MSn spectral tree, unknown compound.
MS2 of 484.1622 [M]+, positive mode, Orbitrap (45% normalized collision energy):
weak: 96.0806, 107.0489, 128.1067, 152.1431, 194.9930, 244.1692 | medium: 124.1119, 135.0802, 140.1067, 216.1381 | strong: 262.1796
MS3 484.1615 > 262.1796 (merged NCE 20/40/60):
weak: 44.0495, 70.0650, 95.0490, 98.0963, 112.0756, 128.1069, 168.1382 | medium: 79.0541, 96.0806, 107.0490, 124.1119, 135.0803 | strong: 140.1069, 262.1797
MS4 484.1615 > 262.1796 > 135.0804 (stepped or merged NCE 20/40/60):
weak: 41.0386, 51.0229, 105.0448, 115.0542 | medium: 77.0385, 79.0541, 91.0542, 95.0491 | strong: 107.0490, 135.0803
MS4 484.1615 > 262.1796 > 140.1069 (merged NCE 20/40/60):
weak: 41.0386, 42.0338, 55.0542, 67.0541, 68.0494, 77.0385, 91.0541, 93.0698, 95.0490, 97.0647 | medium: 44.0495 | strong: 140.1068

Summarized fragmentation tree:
C26H30NO4S2+ -(C10H6O2S2)-> C16H24NO2+ -(C7H13NO)-> C9H11O+
C26H30NO4S2+ -(C10H6O2S2)-> C16H24NO2+ -(C8H10O)-> C8H14NO+
{"formula": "C26H30NO4S2+", "class": "Organoheterocyclic compounds > Quinuclidines", "name": "Aclidinium", "smiles": "O=C(OC1C[N+]2(CCCOc3ccccc3)CCC1CC2)C(O)(c1cccs1)c1cccs1"}
